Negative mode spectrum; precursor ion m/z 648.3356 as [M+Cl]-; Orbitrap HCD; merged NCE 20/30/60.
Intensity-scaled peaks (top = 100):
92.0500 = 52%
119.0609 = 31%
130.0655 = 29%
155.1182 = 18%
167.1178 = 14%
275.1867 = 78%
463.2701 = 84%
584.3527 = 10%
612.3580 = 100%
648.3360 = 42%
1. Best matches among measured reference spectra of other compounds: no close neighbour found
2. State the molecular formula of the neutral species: C36H47N5O4
3. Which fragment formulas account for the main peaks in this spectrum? 612.3580 C36H46N5O4-
4. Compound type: Amino acids, peptides, and analogues
5. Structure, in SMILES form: CC(C)(C)NC(=O)C1CN(Cc2cccnc2)CCN1CC(O)CC(Cc1ccccc1)C(=O)NC1c2ccccc2CC1O
6. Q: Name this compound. indinavir
